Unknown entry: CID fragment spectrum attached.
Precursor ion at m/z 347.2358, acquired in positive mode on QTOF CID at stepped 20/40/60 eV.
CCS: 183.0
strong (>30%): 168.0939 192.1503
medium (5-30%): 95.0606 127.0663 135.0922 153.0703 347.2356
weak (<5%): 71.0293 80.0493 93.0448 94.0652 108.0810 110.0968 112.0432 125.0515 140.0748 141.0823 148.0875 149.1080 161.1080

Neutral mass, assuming [M+H]+: 347.2358 - 1.0073 = 346.2285 Da.
Accurate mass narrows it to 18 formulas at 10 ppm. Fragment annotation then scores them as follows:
C18H27FN6 +1.2 ppm, 100%
C15H28F2N6O -2.1 ppm, 94%
C15H31FN6S -8.6 ppm, 94%
The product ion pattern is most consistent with C18H27FN6 (mass error +1.2 ppm, RDBE 8).
Major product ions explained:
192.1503 C11H18N3+, loss of C7H10FN3
168.0939 C8H11FN3+, loss of C10H17N3
135.0922 C8H11N2+, loss of C10H17FN4
127.0663 C6H8FN2+, loss of C12H20N4
125.0515 C6H6FN2+, loss of C12H22N4
95.0606 C5H7N2+, loss of C13H21FN4
Proposed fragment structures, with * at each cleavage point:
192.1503 *CC1CCCN(C)C1c1cnn(C)c1
168.0939 *CN(C)c1ncnc(CC)c1F
127.0663 *c1ncnc(CC)c1F
125.0515 *c1ncnc(CC)c1F
Output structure CCc1ncnc(N(C)CC2CCCN(C)C2c2cnn(C)c2)c1F, formula C18H27FN6.
